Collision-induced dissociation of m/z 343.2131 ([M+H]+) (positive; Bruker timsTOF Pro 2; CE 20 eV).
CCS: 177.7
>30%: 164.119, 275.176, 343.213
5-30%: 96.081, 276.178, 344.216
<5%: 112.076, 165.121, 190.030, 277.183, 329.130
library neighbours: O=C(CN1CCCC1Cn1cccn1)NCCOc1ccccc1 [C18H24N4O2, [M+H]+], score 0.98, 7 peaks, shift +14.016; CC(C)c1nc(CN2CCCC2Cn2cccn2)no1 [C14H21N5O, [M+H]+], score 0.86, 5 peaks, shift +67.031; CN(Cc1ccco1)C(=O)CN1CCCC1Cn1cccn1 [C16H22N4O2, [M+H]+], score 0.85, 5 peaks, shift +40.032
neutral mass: 342.2056
formula: C19H26N4O2
fragments: 275.176 C16H23N2O2+, 164.119 C9H14N3+, 96.081 C6H10N+
smiles: COc1ccc(CCNC(=O)CN2CCCC2Cn2cccn2)cc1
